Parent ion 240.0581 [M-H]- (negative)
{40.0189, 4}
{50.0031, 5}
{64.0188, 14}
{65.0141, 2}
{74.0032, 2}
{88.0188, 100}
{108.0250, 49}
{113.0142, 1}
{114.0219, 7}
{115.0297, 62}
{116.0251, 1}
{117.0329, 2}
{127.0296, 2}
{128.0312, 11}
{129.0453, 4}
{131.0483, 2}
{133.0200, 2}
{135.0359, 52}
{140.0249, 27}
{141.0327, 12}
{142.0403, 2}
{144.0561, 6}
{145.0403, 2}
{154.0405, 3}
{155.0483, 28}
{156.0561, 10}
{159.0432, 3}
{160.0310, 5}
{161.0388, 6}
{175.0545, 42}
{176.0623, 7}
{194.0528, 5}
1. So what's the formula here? C10H9F2N3O2
2. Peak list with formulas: 175.0545 C9H6FN3-, 155.0483 C9H5N3-, 141.0327 C8H3N3-, 140.0249 C8H2N3-, 115.0297 C7H3N2-
3. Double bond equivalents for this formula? 7
4. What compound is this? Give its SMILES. FC(F)c1ccc2c(C)nn(CC(=O)O)c2n1
5. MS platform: Orbitrap ID-X
6. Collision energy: NCE 60
